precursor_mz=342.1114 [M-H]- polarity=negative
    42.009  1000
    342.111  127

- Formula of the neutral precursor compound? C17H18ClN5O
- Composition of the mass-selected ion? C17H17ClN5O-
- Any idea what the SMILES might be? CCn1nnnc1NCc1cc(Cl)ccc1OCc1ccccc1
- Chemical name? N-[2-(benzyloxy)-5-chlorobenzyl]-N-(1-ethyl-1H-tetraazol-5-yl)amine
- Which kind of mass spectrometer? Orbitrap ID-X
- CE: 20% (normalized)
